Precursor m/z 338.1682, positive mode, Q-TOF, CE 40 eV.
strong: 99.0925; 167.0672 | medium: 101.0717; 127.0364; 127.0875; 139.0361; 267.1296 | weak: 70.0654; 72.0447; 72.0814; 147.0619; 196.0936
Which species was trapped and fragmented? [M+H]+
Computed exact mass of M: 337.1602
Give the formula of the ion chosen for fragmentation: C17H22F2N3O2+
List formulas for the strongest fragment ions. 196.0936 C11H12F2N+, 167.0672 C10H9F2+, 139.0361 C8H5F2+, 127.0875 C6H11N2O+, 127.0364 C7H5F2+, 101.0717 C4H9N2O+, 99.0925 C5H11N2+, 72.0447 C3H6NO+
Which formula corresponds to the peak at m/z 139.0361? C8H5F2+
Neutral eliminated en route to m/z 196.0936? C6H10N2O2
Top-ranked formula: C17H21F2N3O2
RDB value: 8
Can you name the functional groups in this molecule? amide; lactam; tertiary amine; benzene ring; piperazine; aryl fluoride
SMILES: CN1CCN(CC(=O)NCC2(c3ccc(F)cc3F)CC2)CC1=O
